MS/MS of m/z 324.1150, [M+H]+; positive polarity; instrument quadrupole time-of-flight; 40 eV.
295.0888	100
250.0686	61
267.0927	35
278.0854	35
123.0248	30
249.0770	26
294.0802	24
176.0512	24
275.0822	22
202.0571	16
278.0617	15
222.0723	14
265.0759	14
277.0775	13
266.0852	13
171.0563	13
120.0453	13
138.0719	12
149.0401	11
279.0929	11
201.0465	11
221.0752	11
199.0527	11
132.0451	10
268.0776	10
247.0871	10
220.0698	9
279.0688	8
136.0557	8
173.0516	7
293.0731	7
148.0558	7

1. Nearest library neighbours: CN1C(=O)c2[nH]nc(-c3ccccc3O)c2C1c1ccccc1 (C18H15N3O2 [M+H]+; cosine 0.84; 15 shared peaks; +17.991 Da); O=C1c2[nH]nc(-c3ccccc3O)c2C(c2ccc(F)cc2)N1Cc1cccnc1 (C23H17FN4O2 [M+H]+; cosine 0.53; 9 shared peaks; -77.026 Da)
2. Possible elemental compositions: C18H14FN3O2 (+2.2 ppm), C10H21N5O3S2 (-2.7 ppm), C11H22N3O4PS (+2.7 ppm), C8H20F2N3O6P (+6.0 ppm), C16H22NO2PS (-9.8 ppm); 55 CHNOPSFCl formulas within 10 ppm
3. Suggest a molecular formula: C18H14FN3O2
4. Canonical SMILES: CN1C(=O)c2[nH]nc(-c3ccccc3O)c2C1c1ccc(F)cc1
